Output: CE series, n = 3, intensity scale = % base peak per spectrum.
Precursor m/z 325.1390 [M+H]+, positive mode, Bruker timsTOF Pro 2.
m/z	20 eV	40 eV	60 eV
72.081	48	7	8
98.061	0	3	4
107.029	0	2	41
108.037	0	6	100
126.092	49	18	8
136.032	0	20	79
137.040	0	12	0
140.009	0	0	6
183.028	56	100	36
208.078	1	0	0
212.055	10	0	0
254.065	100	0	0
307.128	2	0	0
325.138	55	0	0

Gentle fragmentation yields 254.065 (C12H13FNO2S+) as the main ion, while stronger fragmentation makes 108.037 (C7H5F+) the main ion.
Assign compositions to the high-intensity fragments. 254.065 C12H13FNO2S+; 183.028 C9H8FOS+; 137.040 C8H6FO+; 136.032 C8H5FO+; 126.092 C7H12NO+; 108.037 C7H5F+; 107.029 C7H4F+; 72.081 C4H10N+
Formula: C16H21FN2O2S
Which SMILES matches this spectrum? CSCc1cc(C(=O)NCCC(=O)N2CCCC2)ccc1F
